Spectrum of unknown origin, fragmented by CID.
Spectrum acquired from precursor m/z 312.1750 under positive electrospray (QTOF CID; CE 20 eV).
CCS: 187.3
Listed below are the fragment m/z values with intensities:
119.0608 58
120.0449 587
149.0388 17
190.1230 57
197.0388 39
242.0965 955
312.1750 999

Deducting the [M+H]+ adduct from the precursor gives 312.1750 - 1.0073 = 311.1677 Da.
Taking C15H25N3O2S from the 25 candidates at 10 ppm (+3.1 ppm error, RDBE 5).
With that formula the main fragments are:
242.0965 C10H16N3O2S+, loss of C5H10
197.0388 C8H9N2O2S+, loss of C7H17N
190.1230 C12H16NO+, loss of C3H10N2OS
120.0449 C7H6NO+, loss of C8H20N2OS
Interpreted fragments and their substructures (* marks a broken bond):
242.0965 *Nc1ccc(C(=O)N=S(C)(=O)N(C)C)cc1
197.0388 *Nc1ccc(C(=O)N=S(*)(C)=O)cc1
190.1230 *C(=O)c1ccc(NCC(C)(C)C)cc1
120.0449 *Nc1ccc(C(*)=O)cc1
With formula C15H25N3O2S, the structure that explains the spectrum is CN(C)S(C)(=O)=NC(=O)c1ccc(NCC(C)(C)C)cc1.
